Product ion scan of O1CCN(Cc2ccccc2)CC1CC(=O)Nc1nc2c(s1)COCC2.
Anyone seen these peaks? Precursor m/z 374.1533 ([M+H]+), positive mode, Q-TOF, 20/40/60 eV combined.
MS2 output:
(91.0550 : 100),
(127.0329 : 13),
(157.0435 : 20),
(165.0486 : 23),
(176.1076 : 12),
(193.0436 : 24),
(195.0592 : 15),
(218.1183 : 63),
(223.0542 : 77),
(247.0908 : 2),
(374.1542 : 65)
